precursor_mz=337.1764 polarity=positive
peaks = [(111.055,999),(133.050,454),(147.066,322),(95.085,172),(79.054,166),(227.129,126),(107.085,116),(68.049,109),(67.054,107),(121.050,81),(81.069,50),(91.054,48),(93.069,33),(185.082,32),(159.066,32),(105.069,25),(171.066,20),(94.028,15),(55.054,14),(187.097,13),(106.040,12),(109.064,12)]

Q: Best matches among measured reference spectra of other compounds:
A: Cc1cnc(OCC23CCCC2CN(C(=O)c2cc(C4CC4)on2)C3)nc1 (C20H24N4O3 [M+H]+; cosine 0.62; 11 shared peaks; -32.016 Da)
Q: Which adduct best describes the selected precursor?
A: [M+H]+
Q: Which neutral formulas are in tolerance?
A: C18H28N2S2 (-0.8 ppm), C18H20N6O (-2.2 ppm), C20H23F3O (-2.9 ppm), C10H22ClFN10 (-3.0 ppm); 20 CHNOPSFCl formulas within 5 ppm
Q: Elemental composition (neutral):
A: C18H20N6O
Q: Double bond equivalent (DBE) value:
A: 12
Q: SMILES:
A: n1ccc(C)nc1OCC12CCCC1CN(c1nccc(C#N)n1)C2
Q: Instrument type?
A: Orbitrap ID-X
Q: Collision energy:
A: 60% (normalized)
